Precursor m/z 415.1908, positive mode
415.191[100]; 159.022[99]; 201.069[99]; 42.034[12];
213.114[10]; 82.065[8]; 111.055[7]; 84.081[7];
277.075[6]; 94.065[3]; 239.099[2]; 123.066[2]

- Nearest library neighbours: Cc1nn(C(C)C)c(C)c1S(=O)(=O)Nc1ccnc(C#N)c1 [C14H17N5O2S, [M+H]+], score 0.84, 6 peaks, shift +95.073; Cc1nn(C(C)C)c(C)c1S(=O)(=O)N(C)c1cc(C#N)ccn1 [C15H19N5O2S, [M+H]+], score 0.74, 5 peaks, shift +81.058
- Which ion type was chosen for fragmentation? [M+H]+
- Neutral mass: 414.1838
- Formulas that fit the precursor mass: C20H26N6O2S (-0.7 ppm), C13H29ClFN8O2P (+2.8 ppm), C15H29F3N6S2 (-2.9 ppm), C13H28F5N4O3P (+3.9 ppm); 65 CHNOPSFCl formulas within 5 ppm
- Composition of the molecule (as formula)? C20H26N6O2S
- Any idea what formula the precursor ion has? C20H27N6O2S+
- What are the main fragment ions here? 213.114 C12H13N4+; 201.069 C8H13N2O2S+; 159.022 C5H7N2O2S+; 82.065 C5H8N+; 42.034 C2H4N+
- Neutral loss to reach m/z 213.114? C8H14N2O2S
- Contained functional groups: nitrile; sulfonamide; pyridine; pyrrolidine; pyrazole
- Report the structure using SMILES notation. C12CN(c3ccc(C#N)cn3)CC1CCN2S(=O)(=O)c1c(C)nn(C(C)C)c1C
- Which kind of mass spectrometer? Orbitrap ID-X
- CE: NCE 20/45/60 merged
